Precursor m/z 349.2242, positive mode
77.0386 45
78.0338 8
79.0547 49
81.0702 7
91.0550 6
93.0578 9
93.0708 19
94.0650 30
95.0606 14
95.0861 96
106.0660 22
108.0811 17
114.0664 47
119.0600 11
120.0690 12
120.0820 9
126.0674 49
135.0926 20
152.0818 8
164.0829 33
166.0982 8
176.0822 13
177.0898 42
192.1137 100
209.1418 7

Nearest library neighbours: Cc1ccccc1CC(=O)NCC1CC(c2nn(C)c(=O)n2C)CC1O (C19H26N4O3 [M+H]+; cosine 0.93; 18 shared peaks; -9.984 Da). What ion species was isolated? [M+H]+. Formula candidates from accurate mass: C18H28N4O3 (+2.2 ppm), C16H25FN8 (-4.9 ppm), C18H31ClF2N2 (+7.3 ppm), C13H26F2N8O (-8.2 ppm); 22 CHNOPSFCl formulas within 10 ppm. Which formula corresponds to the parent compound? C18H28N4O3. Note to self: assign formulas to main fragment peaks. 192.1137 C10H14N3O+, 164.0829 C8H10N3O+, 126.0674 C5H8N3O+, 114.0664 C4H8N3O+, 95.0861 C7H11+, 94.0650 C6H8N+, 79.0547 C6H7+, 77.0386 C6H5+. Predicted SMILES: Cn1nc(C2CC(O)C(CNC(=O)CC3=CCCCC3)C2)n(C)c1=O. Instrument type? Bruker timsTOF Pro 2. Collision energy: 60 eV. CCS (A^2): 188.5.
